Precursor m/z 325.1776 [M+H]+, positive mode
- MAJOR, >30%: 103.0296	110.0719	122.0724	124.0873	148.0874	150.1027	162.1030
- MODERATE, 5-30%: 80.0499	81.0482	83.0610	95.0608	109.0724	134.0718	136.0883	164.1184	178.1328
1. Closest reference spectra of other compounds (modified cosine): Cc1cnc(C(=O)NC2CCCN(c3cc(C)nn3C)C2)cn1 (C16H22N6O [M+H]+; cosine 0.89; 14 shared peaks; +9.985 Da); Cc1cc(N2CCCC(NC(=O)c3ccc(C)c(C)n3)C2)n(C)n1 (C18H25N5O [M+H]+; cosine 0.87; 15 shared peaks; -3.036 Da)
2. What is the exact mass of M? 324.1699
3. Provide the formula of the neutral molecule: C17H20N6O
4. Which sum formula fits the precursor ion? C17H21N6O+
5. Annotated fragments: 162.1030 C9H12N3+, 150.1027 C8H12N3+, 148.0874 C8H10N3+, 124.0873 C6H10N3+, 122.0724 C6H8N3+, 110.0719 C5H8N3+, 103.0296 C6H3N2+, 95.0608 C5H7N2+
6. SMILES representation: Cc1cc(N2CCCC(NC(=O)c3cc(C#N)ccn3)C2)n(C)n1
7. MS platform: Bruker timsTOF Pro 2
8. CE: 60 eV
9. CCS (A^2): 183.7
